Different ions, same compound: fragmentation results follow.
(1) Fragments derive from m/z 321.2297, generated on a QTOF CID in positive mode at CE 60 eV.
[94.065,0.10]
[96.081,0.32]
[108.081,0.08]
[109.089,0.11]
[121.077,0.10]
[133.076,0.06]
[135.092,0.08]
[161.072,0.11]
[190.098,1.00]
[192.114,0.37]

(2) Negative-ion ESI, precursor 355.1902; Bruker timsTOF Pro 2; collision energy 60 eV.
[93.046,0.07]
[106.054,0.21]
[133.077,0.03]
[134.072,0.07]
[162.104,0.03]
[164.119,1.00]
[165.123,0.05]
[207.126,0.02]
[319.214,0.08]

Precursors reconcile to 320.2224 from 321.2297 as [M+H]+; 320.2208 from 355.1902 as [M+Cl]-.
1. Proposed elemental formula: C17H28N4O2
2. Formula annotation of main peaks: from the [M+Cl]- precursor, 319.214 C17H27N4O2-, 164.119 C9H14N3-, 134.072 C7H8N3-, 106.054 C6H6N2-, 93.046 C5H5N2-
3. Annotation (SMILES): CC1CC(CNC(=O)c2c[nH]c(C3CCN(C)CC3)n2)C(C)O1
